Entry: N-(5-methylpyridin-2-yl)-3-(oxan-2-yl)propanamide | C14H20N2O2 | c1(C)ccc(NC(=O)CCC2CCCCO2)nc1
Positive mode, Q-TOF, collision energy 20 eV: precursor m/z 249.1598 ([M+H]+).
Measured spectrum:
tall [above 30% of base peak]: 141.0918 [C8H13O2+]; 109.0766 [C6H9N2+]; 249.1604 [C14H21N2O2+]; 123.0810 [C8H11O+] | medium [5-30%]: 95.0861 [C7H11+]; 97.0653 [C6H9O+]; 81.0707 [C6H9+]; 85.0294 [C4H5O2+] | short [below 5%]: 99.0809 [C6H11O+]; 231.1501 [C14H19N2O+]
CCS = 157.2
